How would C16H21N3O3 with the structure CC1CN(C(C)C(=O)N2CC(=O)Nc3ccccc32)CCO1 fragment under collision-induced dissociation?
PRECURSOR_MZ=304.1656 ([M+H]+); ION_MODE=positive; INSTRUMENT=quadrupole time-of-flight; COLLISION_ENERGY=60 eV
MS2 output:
70.066 → 0.198 C4H8N+; 82.065 → 0.041 C5H8N+; 84.081 → 0.143 C5H10N+; 98.061 → 0.026 C5H8NO+; 98.097 → 0.190 C6H12N+; 100.077 → 0.027 C5H10NO+; 100.113 → 0.031 C6H14N+; 110.097 → 0.047 C7H12N+; 113.084 → 0.050 C6H11NO+; 119.058 → 0.022; 128.108 → 1.000 C7H14NO+
CCS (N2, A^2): 171.3
